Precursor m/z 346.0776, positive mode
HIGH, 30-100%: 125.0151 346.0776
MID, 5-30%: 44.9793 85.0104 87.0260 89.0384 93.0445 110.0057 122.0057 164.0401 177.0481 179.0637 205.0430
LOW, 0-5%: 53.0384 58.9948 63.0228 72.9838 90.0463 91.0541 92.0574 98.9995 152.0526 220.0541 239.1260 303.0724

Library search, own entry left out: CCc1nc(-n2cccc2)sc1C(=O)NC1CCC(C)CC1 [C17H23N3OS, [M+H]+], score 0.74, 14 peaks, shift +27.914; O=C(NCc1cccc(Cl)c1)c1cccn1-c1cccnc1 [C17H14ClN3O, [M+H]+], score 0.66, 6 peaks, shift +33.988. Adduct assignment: [M+H]+. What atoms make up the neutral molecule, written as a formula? C17H16ClN3OS. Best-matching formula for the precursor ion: C17H17ClN3OS+. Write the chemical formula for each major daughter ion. 205.0430 C10H9N2OS+, 179.0637 C9H11N2S+, 125.0151 C7H6Cl+. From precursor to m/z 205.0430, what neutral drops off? C7H8ClN. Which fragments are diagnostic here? 125.0151 = chlorobenzyl; 91.0541 = benzyl/tropylium. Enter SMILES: CCc1nc(-n2cccc2)sc1C(=O)NCc1ccccc1Cl. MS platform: Orbitrap ID-X, MSn scans merged into one pseudo-MS2. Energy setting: merged NCE 20/30/40/45/60.
